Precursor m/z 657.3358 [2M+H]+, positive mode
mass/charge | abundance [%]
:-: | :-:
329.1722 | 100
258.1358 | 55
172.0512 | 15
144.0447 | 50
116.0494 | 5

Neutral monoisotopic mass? 328.1648
Molecular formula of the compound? C16H20N6O2
What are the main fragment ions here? 329.1722 C16H21N6O2+; 258.1358 C13H16N5O+; 172.0512 C9H6N3O+; 144.0447 C9H6NO+; 116.0494 C8H6N+
What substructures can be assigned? amide; urea; benzene ring; piperazine
Suggested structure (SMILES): CCNC(=O)N1CCN(C(=O)c2ccc(-n3ccnn3)cc2)CC1
Compound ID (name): N-ethyl-4-[4-(1H-1,2,3-triazol-1-yl)benzoyl]piperazine-1-carboxamide
Instrument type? Bruker timsTOF Pro 2
Energy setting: stepped 20/40/60 eV
CCS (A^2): 248.2
